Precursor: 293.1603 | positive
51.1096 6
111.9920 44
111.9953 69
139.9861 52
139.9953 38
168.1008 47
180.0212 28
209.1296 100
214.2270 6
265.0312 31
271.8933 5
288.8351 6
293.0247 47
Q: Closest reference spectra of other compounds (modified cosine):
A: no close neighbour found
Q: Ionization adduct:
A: [M+H]+
Q: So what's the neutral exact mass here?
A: 292.1535
Q: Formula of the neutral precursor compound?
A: C14H20N4O3
Q: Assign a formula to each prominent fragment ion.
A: 209.1296 C11H17N2O2+
Q: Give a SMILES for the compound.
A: CCc1nc(C)c(C(=O)NC(c2nc(C)no2)C(C)C)o1
Q: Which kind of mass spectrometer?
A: Bruker timsTOF Pro 2
Q: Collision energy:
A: 20 eV
Q: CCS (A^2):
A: 167.6
